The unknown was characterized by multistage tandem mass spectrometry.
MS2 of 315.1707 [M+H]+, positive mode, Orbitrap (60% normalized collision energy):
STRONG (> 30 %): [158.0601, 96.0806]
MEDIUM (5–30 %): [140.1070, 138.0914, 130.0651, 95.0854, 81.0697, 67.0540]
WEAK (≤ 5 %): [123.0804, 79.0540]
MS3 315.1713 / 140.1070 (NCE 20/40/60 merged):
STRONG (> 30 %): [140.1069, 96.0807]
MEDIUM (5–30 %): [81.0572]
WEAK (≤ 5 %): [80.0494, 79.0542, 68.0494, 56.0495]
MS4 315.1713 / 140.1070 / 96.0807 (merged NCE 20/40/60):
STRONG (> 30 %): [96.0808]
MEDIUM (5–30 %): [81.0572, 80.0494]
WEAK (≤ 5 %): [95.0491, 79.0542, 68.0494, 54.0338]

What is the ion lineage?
C18H23N2O3+, minus C10H9NO2 gives C8H14NO+, minus C2H4O gives C6H10N+
1. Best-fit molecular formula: C18H22N2O3
2. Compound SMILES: C1CCC(CCC(=O)O)CN1C(=O)c1c(C)[nH]c2ccccc12
